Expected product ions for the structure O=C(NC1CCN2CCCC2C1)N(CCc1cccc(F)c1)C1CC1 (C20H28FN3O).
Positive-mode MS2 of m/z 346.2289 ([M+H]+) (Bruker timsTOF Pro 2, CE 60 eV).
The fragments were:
70.0656:16 77.0391:24 81.0704:4 82.0651:3 83.0734:6 96.0813:28 97.0448:3 101.0389:2 102.0467:3 103.0548:100 121.0455:4 122.0970:12 123.0610:67 124.1128:84 148.0560:3 167.1183:34
